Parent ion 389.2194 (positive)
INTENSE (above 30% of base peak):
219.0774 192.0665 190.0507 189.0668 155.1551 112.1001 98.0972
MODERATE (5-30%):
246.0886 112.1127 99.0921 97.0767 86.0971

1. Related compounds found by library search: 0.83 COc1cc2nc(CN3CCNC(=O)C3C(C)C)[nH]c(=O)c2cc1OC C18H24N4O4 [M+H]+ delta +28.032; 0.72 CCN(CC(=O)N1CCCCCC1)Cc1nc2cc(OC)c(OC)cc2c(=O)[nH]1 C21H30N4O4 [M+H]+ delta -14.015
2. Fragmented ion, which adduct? [M+H]+
3. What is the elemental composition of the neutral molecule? C20H28N4O4
4. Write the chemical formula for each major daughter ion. 219.0774 C11H11N2O3+, 190.0507 C10H8NO3+, 189.0668 C10H9N2O2+, 155.1551 C9H19N2+, 112.1127 C7H14N+, 112.1001 C6H12N2+, 98.0972 C6H12N+, 86.0971 C5H12N+
5. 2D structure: O=c1[nH]c(CN2CCN(CC(C)C)C(=O)C2C)nc2cc(OC)c(OC)cc12
6. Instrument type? Bruker timsTOF Pro 2
7. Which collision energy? 60 eV
8. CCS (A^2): 199.9
